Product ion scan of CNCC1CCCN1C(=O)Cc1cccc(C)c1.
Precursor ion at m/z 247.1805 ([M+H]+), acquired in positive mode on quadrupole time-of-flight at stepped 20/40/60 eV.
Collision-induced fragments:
216.1390 100 C14H18NO+
105.0701 56 C8H9+
84.0809 30 C5H10N+
247.1807 17 C15H23N2O+
77.0388 11 C6H5+
79.0543 8 C6H7+
103.0545 7 C8H7+
115.1233 2 C6H15N2+
CCS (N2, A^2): 160.0
